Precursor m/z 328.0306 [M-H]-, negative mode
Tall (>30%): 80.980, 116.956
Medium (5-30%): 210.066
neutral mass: 329.0390
formula: C16H12ClN3OS
smiles: Cc1ccc(-c2ncc(NC(=O)c3ccc(Cl)s3)cn2)cc1
instrument: Orbitrap ID-X
collision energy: NCE 45
